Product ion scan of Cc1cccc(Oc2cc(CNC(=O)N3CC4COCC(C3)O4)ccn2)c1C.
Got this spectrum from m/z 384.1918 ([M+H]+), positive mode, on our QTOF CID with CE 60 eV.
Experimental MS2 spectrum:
255.113 (999, C15H15N2O2+), 105.071 (328, C8H9+), 213.115 (236, C14H15NO+), 79.055 (101, C6H7+), 151.051 (98, C7H7N2O2+), 103.055 (94, C8H7+), 77.040 (92, C6H5+), 130.087 (89, C6H12NO2+), 227.119 (61, C14H15N2O+), 184.113 (44, C13H14N+), 197.085 (37, C13H11NO+), 133.040 (36, C7H5N2O+), 212.103 (35), 198.091 (24, C13H12NO+)
